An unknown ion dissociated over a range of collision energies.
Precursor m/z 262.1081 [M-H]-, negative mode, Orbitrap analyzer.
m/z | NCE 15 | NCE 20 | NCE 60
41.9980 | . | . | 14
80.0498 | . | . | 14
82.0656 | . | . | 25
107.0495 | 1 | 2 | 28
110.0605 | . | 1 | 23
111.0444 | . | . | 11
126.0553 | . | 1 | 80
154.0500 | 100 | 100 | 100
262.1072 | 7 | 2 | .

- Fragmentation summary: 126.0553 C6H8NO2-; 111.0444 C6H7O2-; 110.0605 C6H8NO-; 107.0495 C7H7O-; 82.0656 C5H8N-; 80.0498 C5H6N-; 41.9980 CNO-
- Identify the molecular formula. C14H17NO4
- SMILES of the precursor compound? O=C(O)C1CCCCN1C(=O)OCc1ccccc1
- Proposed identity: (S)-1-N-Cbz-Pipecolinic acid
